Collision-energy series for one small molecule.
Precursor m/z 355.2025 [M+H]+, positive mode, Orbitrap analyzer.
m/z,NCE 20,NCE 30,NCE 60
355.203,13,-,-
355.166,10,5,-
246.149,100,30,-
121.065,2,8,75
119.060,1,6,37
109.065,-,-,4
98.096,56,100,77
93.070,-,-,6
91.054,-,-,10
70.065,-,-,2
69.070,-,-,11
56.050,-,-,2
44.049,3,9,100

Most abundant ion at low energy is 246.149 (C15H20NO2+); at high energy it is 44.049 (C2H6N+).
1. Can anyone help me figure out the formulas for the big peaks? 246.149 C15H20NO2+, 121.065 C8H9O+, 98.096 C6H12N+, 69.070 C5H9+, 44.049 C2H6N+
2. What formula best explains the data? C21H26N2O3
3. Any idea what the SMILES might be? c1ccc(C)nc1OCC1CCCN(C(=O)Cc2ccccc2OC)C1
